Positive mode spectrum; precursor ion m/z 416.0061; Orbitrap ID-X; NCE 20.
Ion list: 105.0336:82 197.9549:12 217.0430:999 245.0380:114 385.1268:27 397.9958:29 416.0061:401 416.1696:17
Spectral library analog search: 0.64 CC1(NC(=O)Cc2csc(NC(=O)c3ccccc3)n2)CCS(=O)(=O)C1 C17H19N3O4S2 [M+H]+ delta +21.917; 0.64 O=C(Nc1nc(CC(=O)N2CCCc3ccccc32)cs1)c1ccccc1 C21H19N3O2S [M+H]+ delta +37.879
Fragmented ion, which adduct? [M+H]+
What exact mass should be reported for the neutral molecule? 414.9990
Molecular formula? C18H14BrN3O2S
Exercise: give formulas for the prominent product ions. 245.0380 C12H9N2O2S+; 217.0430 C11H9N2OS+; 105.0336 C7H5O+
Substructure-indicative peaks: 105.0336 = benzoyl
Tentative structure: O=C(Cc1csc(NC(=O)c2ccccc2)n1)Nc1cccc(Br)c1
